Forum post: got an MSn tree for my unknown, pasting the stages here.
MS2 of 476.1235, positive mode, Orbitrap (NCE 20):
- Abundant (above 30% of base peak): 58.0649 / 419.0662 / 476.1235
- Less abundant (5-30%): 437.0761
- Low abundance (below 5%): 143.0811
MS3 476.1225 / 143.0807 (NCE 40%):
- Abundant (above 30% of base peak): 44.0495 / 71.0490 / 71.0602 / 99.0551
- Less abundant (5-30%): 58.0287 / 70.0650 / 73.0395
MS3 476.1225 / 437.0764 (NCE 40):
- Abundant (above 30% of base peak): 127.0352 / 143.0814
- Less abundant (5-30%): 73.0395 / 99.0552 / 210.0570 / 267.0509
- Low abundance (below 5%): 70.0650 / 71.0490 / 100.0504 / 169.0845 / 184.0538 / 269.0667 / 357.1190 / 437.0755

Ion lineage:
C18H24F2N5O4S2+, minus FH6N gives C18H18FN4O4S2+
{"adduct": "[M+H]+", "formula": "C18H23F2N5O4S2", "class": "Organosulfur compounds > Thioethers > Aryl thioethers", "smiles": "CC(Nc1cc(NS(=O)(=O)N2CCC2)nc(SCc2cccc(F)c2F)n1)C(O)CO"}
